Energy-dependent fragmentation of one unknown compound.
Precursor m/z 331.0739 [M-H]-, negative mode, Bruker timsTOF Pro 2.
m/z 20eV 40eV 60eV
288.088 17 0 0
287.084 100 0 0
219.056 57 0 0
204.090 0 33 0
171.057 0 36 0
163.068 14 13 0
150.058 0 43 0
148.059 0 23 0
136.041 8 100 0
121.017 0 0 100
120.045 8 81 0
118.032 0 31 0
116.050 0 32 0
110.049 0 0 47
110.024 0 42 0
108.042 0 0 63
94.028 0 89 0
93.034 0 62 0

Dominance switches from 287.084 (C15H12FN2O3-) to 121.017 (C6H3NO2-) across the collision energy range.
Molecular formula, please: C16H13FN2O5. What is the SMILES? O=C(O)c1ccc(C(=O)NC2CCN(c3ccccc3F)C2=O)o1. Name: 5-{[1-(2-fluorophenyl)-2-oxopyrrolidin-3-yl]carbamoyl}furan-2-carboxylic acid.
